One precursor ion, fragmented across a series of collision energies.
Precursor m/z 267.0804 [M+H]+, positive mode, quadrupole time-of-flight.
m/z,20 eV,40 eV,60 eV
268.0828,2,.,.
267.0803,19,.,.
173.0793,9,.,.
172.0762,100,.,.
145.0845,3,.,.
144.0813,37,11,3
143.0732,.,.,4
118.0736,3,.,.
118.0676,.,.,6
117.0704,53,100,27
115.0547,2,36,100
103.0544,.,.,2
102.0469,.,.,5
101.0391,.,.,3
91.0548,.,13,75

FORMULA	C12H14N2O3S
SMILES	Cc1ccc(-c2nc(CNS(C)(=O)=O)co2)cc1
